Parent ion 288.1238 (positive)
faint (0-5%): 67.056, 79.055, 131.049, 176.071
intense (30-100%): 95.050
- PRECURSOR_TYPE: [M+H]+
- Computed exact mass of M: 287.1158
- Elemental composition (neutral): C16H17NO4
- Structure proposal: CC(NC(=O)CCc1ccc(C(=O)O)cc1)c1ccco1
- Which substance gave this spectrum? 4-(2-{[1-(furan-2-yl)ethyl]carbamoyl}ethyl)benzoic acid
- MS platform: Bruker timsTOF Pro 2
- Collision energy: 20/40/60 eV combined
- Collision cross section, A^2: 163.6
